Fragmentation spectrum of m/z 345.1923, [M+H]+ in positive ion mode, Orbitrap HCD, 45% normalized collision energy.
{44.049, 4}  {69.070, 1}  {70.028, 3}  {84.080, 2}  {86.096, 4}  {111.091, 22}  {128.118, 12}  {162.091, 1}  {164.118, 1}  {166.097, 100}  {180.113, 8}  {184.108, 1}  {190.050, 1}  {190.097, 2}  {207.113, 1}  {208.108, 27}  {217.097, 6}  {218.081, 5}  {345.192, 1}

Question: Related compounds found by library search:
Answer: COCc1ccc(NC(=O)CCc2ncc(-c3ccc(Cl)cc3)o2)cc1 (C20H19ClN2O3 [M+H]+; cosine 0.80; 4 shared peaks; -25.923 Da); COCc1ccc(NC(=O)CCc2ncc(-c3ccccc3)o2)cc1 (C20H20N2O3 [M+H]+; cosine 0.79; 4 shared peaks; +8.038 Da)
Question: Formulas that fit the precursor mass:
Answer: C10H26ClFN8O2 (-0.3 ppm), C17H32Cl2F2 (+0.3 ppm), C18H24N4O3 (+0.5 ppm), C13H25ClN8O (+3.0 ppm), C12H25N8O2P (+3.5 ppm); 22 CHNOPSFCl formulas within 5 ppm
Question: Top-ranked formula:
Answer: C18H24N4O3
Question: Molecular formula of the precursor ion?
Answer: C18H25N4O3+
Question: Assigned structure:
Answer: CCOc1ccc(NC(=O)C2CC(=O)NC(N3CCCCC3)=N2)cc1
Question: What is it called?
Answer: N-(4-ethoxyphenyl)-6-oxo-2-(1-piperidinyl)-3,4,5,6-tetrahydro-4-pyrimidinecarboxamide
